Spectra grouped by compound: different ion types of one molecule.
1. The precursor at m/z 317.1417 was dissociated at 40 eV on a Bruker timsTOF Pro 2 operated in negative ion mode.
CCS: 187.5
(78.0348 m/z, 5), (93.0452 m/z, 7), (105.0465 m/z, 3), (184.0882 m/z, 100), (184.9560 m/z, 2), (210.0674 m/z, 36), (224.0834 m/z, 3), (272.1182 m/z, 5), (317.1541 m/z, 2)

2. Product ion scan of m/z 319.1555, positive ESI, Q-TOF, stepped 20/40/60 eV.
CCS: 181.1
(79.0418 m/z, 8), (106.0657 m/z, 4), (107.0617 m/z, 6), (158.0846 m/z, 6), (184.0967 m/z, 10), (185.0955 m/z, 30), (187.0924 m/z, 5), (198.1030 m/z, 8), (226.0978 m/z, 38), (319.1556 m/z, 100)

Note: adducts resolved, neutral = 318.1490 from 317.1417 as [M-H]-; 318.1482 from 319.1555 as [M+H]+.
Formula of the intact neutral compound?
C19H18N4O
For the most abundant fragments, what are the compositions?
from the [M+H]+ precursor, 226.0978 C13H12N3O+; 198.1030 C12H12N3+; 107.0617 C6H7N2+; 106.0657 C7H8N+; 79.0418 C5H5N+
Tentative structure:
O=C(CCc1cccnc1)Nc1ccc(Nc2ccncc2)cc1
